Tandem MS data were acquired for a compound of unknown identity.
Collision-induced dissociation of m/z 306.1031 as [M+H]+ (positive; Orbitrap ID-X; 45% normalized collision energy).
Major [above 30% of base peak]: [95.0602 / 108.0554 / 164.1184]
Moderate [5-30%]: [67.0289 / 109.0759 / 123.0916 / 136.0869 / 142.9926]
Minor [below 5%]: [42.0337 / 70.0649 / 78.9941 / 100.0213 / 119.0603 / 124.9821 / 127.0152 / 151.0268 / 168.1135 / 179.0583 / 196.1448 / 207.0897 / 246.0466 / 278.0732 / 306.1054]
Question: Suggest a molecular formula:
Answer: C11H20N3O3PS
Question: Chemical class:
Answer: Organic acids and derivatives > Organic thiophosphoric acids and derivatives > Thiophosphoric acid esters
Question: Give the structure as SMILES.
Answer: CCN(CC)c1nc(C)cc(OP(=S)(OC)OC)n1
Question: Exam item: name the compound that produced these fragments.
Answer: Pirimiphos-methyl
